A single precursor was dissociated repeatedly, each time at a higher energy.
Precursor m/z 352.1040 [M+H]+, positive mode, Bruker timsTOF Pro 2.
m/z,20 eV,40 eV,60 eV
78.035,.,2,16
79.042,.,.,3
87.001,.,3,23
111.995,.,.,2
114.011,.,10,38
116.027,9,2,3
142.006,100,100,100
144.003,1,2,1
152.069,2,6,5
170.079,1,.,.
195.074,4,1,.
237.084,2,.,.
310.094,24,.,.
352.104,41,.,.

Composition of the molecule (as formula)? C14H17ClF3N3O2
Elucidated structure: CC(=O)N1CC(NC(=O)c2cc(Cl)cn2C)CCC1C(F)(F)F
Identified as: N-[1-acetyl-6-(trifluoromethyl)piperidin-3-yl]-4-chloro-1-methyl-1H-pyrrole-2-carboxamide
